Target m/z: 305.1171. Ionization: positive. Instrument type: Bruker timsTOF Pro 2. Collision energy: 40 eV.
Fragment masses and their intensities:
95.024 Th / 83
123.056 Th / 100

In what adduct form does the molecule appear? [M+H]+. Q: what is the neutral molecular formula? C15H17ClN4O. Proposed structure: CCn1cc(C(=O)Nc2cc(Cl)ccc2NC2CC2)cn1.
